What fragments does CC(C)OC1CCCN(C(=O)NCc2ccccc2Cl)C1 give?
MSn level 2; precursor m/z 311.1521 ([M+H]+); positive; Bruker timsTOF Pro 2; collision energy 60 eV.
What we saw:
masses: [67.055, 82.066, 84.082, 89.039, 99.000, 125.016]
heights: [25, 40, 1000, 77, 36, 541]
ion: ["C5H7+", "C5H8N+", "C5H10N+", "C7H5+", null, "C7H6Cl+"]
